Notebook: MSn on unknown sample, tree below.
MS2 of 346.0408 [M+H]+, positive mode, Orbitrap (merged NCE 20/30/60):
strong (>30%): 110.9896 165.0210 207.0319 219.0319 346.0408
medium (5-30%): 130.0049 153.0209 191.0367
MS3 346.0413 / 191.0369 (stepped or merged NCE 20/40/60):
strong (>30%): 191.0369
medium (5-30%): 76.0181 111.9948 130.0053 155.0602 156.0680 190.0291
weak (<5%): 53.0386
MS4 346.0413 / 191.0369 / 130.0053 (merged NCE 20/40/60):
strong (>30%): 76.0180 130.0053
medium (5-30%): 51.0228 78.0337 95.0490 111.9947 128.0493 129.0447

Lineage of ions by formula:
C16H13ClN3O2S+, minus C6H5NO2S gives C10H8ClN2+
Formula: C16H12ClN3O2S
Smiles: O=C(c1ccsc1)N1CCc2nc3ccc(Cl)cn3c(=O)c2C1
